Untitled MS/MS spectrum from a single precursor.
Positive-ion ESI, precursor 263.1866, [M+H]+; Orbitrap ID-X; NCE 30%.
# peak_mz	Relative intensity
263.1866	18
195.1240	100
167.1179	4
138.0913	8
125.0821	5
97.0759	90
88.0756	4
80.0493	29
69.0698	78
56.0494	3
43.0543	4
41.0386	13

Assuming [M+H]+, what neutral mass results? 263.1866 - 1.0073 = 262.1793 Da.
5 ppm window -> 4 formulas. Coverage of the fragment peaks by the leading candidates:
C14H22N4O -0.1 ppm, 100%
C14H30S2 +1.6 ppm, 58%
C11H23FN4O2 -4.5 ppm, 57%
C13H26O5 +5.0 ppm, 28%
m/z 80.0493 cannot arise from C14H30S2, but from C14H22N4O it is readily C5H6N+.
The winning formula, C14H22N4O, shows a -0.1 ppm deviation and RDBE 6.
Major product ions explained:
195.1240 C9H15N4O+, loss of C5H8
125.0821 C5H9N4+, loss of C9H14O
80.0493 C5H6N+, loss of C9H17N3O
69.0698 C5H9+, loss of C9H14N4O
41.0386 C3H5+, loss of C11H18N4O
Candidate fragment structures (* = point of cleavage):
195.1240 *n1nnc2c1CN(C(=O)C(C)C)CC2
125.0821 *N1CCc2nnn(*)c2C1
69.0698 *C1CC(C)C1
Identified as c12c(nnn1C1CC(C)C1)CCN(C(=O)C(C)C)C2 (molecular formula C14H22N4O).
